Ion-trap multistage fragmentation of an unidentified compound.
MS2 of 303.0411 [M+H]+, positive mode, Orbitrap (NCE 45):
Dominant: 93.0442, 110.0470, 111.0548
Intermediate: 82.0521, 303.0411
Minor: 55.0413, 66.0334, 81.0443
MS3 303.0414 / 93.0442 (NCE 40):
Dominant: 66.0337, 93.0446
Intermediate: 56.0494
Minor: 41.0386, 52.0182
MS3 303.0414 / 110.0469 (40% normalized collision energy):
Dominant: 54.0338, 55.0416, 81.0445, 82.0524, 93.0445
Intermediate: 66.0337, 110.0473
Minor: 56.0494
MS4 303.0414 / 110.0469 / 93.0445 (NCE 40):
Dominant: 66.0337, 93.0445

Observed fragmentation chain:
C12H10F3N2O2S+, minus C7H5F3O2S gives C5H5N2+
MolecularFormula:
C12H9F3N2O2S
Give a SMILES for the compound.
Nc1cccnc1S(=O)(=O)c1cccc(C(F)(F)F)c1
